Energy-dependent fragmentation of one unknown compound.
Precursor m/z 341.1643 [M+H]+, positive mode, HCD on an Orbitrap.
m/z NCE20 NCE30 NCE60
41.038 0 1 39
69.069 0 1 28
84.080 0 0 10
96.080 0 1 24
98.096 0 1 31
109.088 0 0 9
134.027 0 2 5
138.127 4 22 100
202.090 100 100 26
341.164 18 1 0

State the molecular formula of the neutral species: C15H24N4O3S. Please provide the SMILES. COc1nccnc1N(C)CC1CCN(S(=O)(=O)C2CC2)CC1.
